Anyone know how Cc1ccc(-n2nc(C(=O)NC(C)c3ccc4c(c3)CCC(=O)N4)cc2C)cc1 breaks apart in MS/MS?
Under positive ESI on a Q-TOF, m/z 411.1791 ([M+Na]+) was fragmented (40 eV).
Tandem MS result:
196.074 100
238.095 82
411.182 61
174.087 9
174.093 4
194.114 2
